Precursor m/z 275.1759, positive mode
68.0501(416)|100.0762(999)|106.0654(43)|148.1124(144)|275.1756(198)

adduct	[M+H]+
formula	C16H22N2O2
fragments	148.1124 C10H14N+, 100.0762 C5H10NO+, 68.0501 C4H6N+
smiles	COC1CNC(C(=O)N2CC(C)(C)c3ccccc32)C1
name	1-[(2R,4R)-4-methoxypyrrolidine-2-carbonyl]-3,3-dimethyl-2,3-dihydro-1H-indole
instrument	Bruker timsTOF Pro 2
collision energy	20/40/60 eV combined
ccs	167.3
